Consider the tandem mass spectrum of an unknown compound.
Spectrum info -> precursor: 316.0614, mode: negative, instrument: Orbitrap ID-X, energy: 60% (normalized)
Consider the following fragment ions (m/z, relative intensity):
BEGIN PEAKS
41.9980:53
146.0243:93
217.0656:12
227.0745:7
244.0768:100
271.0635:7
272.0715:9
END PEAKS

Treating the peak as [M-H]- leaves a neutral of 316.0614 + 1.0073 = 317.0687 Da.
Mass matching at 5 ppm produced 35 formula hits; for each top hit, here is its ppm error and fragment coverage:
C19H11NO4 -0.4 ppm, 81%
C10H13FN5O4P -0.8 ppm, 81%
C9H9F2N7O4 +0.8 ppm, 79%
Rather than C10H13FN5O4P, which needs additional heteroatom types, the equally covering C19H11NO4 is selected (-0.4 ppm, RDBE 15).
Fragment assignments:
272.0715 C18H10NO2-, loss of carbon dioxide (CO2)
271.0635 C18H9NO2-, loss of CHO2
244.0768 C17H10NO-, loss of C2O3
227.0745 C17H9N-, loss of C2HO4
146.0243 C8H4NO2-, loss of C11H6O2
41.9980 CNO-, loss of C18H10O3; cyanate
In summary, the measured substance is O=C(O)c1cc2ccccc2cc1N1C(=O)c2ccccc2C1=O, of composition C19H11NO4.
